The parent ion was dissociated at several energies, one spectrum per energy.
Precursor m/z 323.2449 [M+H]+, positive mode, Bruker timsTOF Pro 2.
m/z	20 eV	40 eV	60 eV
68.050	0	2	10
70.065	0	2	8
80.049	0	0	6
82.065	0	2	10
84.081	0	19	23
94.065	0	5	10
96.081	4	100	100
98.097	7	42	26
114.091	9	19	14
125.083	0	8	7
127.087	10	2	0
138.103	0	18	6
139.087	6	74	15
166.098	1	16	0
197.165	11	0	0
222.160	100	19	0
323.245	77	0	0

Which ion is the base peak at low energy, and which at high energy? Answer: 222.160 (C12H20N3O+) and 96.081 (C6H10N+), respectively.
1. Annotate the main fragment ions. 222.160 C12H20N3O+, 197.165 C11H21N2O+, 166.098 C8H12N3O+, 139.087 C7H11N2O+, 138.103 C7H12N3+, 127.087 C6H11N2O+, 114.091 C6H12NO+, 98.097 C6H12N+
2. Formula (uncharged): C17H30N4O2
3. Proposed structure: CC(C)Cc1noc(CN2CCCC2CN2CCCC2CO)n1
4. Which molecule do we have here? {1-[(1-{[3-(2-methylpropyl)-1,2,4-oxadiazol-5-yl]methyl}pyrrolidin-2-yl)methyl]pyrrolidin-2-yl}methanol
